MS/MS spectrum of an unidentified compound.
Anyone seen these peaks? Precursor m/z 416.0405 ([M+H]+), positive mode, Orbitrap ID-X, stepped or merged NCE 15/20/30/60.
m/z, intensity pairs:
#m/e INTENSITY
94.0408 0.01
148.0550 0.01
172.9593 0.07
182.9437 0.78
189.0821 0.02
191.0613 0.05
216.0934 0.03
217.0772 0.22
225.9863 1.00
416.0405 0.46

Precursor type [M+H]+; M(neutral) = 416.0405 - 1.0073 = 415.0332 Da.
Allowing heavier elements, C19H15BrFN3O2 fits at +0.1 ppm (RDBE 13).
Can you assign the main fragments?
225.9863 C9H9BrNO+, loss of C10H7FN2O
217.0772 C12H10FN2O+, loss of C7H6BrNO
191.0613 C10H8FN2O+, loss of C9H8BrNO
182.9437 C7H4BrO+, loss of C12H12FN3O
Structure: O=C(NCCn1nc(-c2ccc(F)cc2)ccc1=O)c1cccc(Br)c1 (C19H15BrFN3O2).
